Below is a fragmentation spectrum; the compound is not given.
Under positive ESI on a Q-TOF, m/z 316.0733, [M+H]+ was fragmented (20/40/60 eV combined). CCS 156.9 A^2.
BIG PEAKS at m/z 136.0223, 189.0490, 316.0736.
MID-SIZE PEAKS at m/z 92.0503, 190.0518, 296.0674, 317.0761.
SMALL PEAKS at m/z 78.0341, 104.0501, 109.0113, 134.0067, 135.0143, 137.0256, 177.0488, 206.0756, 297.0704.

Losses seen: FH (hydrogen fluoride) to 296.0674
MolecularFormula: C13H12F3N3OS
Candidate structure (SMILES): O=C(CC(F)(F)F)NCCc1nc(-c2ccccn2)cs1
